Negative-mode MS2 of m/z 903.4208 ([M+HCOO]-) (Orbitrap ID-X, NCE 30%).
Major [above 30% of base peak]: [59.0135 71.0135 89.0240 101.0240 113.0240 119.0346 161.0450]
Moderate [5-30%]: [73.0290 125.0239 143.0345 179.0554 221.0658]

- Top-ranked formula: C42H66O18
- Proposed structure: COC1C(O)C(OC2CCC3(C)C(CCC4C3CCC3(C)C(C5=CC(=O)OC5)CCC43O)C2)OC(C)C1OC1OC(COC2OC(CO)C(O)C(O)C2O)C(O)C(O)C1O
- Which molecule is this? Thevetin B
- Has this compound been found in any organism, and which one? Thevetia peruviana, Thevetia neriifolia, Cerbera manghas, among others
